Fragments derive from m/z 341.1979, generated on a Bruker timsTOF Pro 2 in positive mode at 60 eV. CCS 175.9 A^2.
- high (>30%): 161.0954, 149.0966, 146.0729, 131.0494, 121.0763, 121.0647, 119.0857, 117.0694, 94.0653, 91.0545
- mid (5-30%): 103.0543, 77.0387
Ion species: [M+H]+. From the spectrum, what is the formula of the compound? C19H24N4O2. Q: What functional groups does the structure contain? methoxy, urea, benzene ring, pyrazole. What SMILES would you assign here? COc1cccc2c1CCN(C(=O)NC1CCc3[nH]ncc3C1)CC2. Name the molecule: 6-methoxy-N-(4,5,6,7-tetrahydro-1H-indazol-5-yl)-2,3,4,5-tetrahydro-1H-3-benzazepine-3-carboxamide.
